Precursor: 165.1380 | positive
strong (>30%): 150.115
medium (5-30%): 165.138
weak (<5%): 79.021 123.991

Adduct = [M+H]+
Formula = C10H16N2
Neutral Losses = CH3 (a methyl radical) to 150.115
Class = Organonitrogen compounds / Amines
Smiles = CN(C)c1ccc(N(C)C)cc1
Instrument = Orbitrap ID-X
Collision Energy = NCE 20
